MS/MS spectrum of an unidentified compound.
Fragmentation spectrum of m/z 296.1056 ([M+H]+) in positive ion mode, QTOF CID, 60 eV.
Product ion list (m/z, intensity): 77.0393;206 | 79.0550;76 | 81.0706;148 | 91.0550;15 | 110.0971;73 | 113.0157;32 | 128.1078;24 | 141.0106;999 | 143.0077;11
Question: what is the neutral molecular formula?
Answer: C15H18ClNO3
Question: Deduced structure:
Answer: O=C(Cc1ccc(O)cc1Cl)N1CC2CCC(O)C2C1
